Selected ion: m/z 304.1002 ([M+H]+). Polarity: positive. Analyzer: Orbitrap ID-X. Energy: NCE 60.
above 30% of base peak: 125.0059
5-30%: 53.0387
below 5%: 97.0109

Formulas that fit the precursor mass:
C16H17NO3S (0.0 ppm), C14H19F2NS2 (+0.7 ppm), C14H11F2N5O (-0.8 ppm), C6H13ClF3N9 (-1.7 ppm), C9H20ClFN3O3P (+4.7 ppm); 24 CHNOPSFCl formulas within 5 ppm
What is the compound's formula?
C16H17NO3S
Assigned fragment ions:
125.0059 C6H5OS+; 97.0109 C5H5S+
Molecular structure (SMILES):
CCN(C(=O)COC(=O)c1ccc(C)s1)c1ccccc1
